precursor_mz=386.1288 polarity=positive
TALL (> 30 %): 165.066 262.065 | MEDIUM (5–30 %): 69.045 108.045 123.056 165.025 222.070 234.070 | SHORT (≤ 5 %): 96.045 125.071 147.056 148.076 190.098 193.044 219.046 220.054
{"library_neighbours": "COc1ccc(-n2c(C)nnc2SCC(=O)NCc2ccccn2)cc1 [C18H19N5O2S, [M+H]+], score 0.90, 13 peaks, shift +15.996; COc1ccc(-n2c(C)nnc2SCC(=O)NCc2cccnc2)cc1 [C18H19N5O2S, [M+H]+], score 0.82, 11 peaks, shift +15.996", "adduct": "[M+H]+", "candidate_formulas": "C18H19N5O3S (+1.7 ppm), C11H22ClFN7O3P (+5.4 ppm), C17H22Cl2FN5 (-5.5 ppm), C14H21ClN7O2P (+8.4 ppm), C10H20FN7O6S (+9.2 ppm); 121 CHNOPSFCl formulas within 10 ppm", "formula": "C18H19N5O3S", "fragments": "262.065 C12H12N3O2S+, 234.070 C11H12N3OS+, 165.066 C8H9N2O2+, 123.056 C6H7N2O+, 108.045 C6H6NO+", "rdbe": "12", "smiles": "COc1ccc(-n2c(C)nnc2SCC(=O)NCc2ncccc2O)cc1", "instrument": "Bruker timsTOF Pro 2", "collision_energy": "40 eV", "ccs": "192.8"}
